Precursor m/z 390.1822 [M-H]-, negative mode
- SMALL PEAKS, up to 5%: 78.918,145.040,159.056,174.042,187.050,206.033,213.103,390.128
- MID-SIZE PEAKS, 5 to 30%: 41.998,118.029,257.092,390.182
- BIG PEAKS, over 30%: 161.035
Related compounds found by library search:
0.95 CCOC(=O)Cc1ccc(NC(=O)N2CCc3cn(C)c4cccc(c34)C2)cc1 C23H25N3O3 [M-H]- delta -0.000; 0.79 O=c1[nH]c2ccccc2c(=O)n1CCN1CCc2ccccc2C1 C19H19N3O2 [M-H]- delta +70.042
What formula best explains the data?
C23H25N3O3
Can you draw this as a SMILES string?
O=C(CCCCCn1c(=O)[nH]c2ccccc2c1=O)N1CCc2ccccc2C1
Which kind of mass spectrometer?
Orbitrap ID-X
CE:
60% (normalized)
